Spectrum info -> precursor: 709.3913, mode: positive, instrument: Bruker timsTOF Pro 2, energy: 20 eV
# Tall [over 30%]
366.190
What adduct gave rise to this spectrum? [2M+Na]+. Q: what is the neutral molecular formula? C18H25N5O2. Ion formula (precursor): C36H50N10NaO4+. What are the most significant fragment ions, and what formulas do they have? 366.190 C18H25N5NaO2+.
